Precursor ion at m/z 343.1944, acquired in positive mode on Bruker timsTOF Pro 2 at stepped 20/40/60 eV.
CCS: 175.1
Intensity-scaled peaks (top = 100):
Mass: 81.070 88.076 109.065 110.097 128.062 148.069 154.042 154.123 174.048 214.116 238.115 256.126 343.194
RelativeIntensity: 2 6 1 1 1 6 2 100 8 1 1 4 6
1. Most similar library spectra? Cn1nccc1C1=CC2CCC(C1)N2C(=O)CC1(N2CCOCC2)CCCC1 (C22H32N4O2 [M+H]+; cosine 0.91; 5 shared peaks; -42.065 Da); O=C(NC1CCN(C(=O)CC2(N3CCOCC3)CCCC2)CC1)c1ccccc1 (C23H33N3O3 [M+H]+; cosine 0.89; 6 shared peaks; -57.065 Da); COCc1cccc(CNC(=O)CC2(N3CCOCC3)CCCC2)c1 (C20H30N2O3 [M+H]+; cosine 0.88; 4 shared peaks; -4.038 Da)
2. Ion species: [M+H]+
3. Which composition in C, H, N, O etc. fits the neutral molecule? C16H24F2N4O2
4. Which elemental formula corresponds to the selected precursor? C16H25F2N4O2+
5. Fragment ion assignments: 256.126 C12H16F2N3O+, 174.048 C6H6F2N3O+, 154.123 C9H16NO+, 148.069 C5H8F2N3+, 88.076 C4H10NO+
6. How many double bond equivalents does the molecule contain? 6
7. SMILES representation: C(F)(F)Cn1ccc(NC(=O)CC2(N3CCOCC3)CCCC2)n1
